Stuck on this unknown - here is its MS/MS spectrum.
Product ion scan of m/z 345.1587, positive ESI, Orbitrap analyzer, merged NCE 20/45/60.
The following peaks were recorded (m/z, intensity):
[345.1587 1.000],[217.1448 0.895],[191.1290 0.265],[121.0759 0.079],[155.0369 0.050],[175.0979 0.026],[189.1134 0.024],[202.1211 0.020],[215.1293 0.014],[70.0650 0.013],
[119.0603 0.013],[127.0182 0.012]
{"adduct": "[M+H]+", "formula": "C17H21ClN6", "groups": "aniline nitrogen, pyridine, piperazine, pyrrolidine, pyrimidine, aryl chloride", "smiles": "n1cnc(N2CCN(c3ccncc3Cl)CC2)cc1N1CCCC1", "name": "4-[4-(3-CHLOROPYRIDIN-4-YL)PIPERAZIN-1-YL]-6-(PYRROLIDIN-1-YL)PYRIMIDINE"}
